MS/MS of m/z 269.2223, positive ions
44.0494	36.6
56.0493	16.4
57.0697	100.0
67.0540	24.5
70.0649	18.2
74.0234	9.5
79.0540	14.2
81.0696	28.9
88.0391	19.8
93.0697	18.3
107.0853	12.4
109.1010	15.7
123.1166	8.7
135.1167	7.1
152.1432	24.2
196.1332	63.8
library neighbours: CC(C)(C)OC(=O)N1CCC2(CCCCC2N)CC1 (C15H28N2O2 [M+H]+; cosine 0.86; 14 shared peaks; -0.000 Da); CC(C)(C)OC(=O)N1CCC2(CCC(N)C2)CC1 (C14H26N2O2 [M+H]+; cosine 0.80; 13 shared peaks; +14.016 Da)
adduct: [M+H]+
formula: C15H28N2O2
fragments: 196.1332 C11H18NO2+; 81.0696 C6H9+; 67.0540 C5H7+; 57.0697 C4H9+; 44.0494 C2H6N+
rdbe: 3
smiles: CC(C)(C)OC(=O)N1CCC2(CCC(N)CC2)CC1
instrument: Orbitrap ID-X
collision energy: NCE 60
